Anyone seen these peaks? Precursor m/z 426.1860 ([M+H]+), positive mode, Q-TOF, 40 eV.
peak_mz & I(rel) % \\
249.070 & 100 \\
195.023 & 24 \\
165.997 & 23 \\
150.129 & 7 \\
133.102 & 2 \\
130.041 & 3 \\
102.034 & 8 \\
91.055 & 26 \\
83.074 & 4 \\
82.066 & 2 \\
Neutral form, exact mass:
425.1773
Calculated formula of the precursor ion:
C23H28N3O3S+
Propose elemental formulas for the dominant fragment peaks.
165.997 C7H4NO2S+; 150.129 C10H16N+; 102.034 C7H4N+; 91.055 C7H7+; 83.074 C5H9N+
Give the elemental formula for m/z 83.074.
C5H9N+
Fragment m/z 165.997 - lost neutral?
C16H24N2O
Characteristic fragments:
91.055 = benzyl/tropylium
Formula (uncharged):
C23H27N3O3S
Count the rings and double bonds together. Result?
12
Q: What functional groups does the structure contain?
amide, nitrile, sulfonamide, benzene ring, piperidine
Give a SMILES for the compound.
CC(CCc1ccccc1)NC(=O)C1CCN(S(=O)(=O)c2ccc(C#N)cc2)CC1
